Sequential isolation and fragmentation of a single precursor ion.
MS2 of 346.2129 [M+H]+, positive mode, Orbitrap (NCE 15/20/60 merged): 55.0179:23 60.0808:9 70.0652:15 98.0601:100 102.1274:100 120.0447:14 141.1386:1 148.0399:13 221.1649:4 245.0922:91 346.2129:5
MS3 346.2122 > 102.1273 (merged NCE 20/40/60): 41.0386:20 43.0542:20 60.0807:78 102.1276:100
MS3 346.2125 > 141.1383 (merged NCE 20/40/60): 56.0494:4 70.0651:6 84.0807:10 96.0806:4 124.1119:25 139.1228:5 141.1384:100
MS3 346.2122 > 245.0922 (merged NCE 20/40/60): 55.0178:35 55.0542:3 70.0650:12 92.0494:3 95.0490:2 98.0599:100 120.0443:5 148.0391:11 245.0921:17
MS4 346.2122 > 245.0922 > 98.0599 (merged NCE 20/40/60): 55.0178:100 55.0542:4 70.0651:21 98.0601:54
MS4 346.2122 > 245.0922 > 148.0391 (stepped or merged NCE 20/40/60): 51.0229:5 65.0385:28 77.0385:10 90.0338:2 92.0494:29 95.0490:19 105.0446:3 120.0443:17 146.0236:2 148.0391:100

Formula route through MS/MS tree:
C19H28N3O3+ -(C13H12N2O3)-> C6H16N+
C19H28N3O3+ -(C6H15N)-> C13H13N2O3+ -(C8H5NO2)-> C5H8NO+
C19H28N3O3+ -(C6H15N)-> C13H13N2O3+ -(C5H7NO)-> C8H6NO2+
- Which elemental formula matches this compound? C19H27N3O3
- 2D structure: CC(C)N(CCC)C(=O)c1ccccc1NC(=O)C1CCCC(=O)N1
